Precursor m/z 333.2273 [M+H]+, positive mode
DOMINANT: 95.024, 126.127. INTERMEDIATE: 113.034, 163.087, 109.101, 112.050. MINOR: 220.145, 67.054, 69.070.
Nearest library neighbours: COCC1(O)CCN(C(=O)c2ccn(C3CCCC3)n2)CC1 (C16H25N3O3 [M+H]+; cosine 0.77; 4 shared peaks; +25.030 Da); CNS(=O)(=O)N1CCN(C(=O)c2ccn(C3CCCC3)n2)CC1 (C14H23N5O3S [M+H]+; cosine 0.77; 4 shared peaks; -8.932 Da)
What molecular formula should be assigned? C18H28N4O2
Major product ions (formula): 220.145 C12H18N3O+; 163.087 C9H11N2O+; 126.127 C8H16N+; 113.034 C4H5N2O2+; 112.050 C4H6N3O+; 109.101 C8H13+; 95.024 C4H3N2O+
Which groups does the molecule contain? amide, pyrazole
Give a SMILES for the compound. CC1(C)CCC(NC(=O)c2ccnn2C2CCCC2)(C(N)=O)CC1
Instrument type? Orbitrap ID-X
Which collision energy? NCE 60%
